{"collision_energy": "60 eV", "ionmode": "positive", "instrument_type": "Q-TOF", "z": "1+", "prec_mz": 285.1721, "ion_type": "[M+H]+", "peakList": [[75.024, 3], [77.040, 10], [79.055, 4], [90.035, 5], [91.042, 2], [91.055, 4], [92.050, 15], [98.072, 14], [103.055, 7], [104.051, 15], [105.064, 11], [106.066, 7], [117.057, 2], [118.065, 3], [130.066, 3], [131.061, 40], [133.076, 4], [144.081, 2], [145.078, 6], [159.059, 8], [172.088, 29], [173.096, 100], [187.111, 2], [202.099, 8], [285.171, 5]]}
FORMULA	C16H20N4O
GROUPS	amide; benzene ring; piperidine
SMILES	Cc1nc(C)n(-c2ccc(C(=O)N3CCCCC3)cc2)n1
